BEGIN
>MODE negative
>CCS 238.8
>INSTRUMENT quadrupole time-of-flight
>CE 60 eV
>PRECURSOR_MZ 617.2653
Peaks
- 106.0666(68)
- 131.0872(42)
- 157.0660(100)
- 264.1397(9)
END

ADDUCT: [2M-H]-
FORMULA: C19H19NO3
FRAGMENTS: 264.1397 C18H18NO-; 157.0660 C11H9O-; 131.0872 C10H11-; 106.0666 C7H8N-
GROUPS: carboxylic acid; amide; benzene ring
SMILES: O=C(O)Cc1cccc(NC(=O)Cc2cccc(C3CC3)c2)c1
NAME: 2-{3-[2-(3-cyclopropylphenyl)acetamido]phenyl}acetic acid
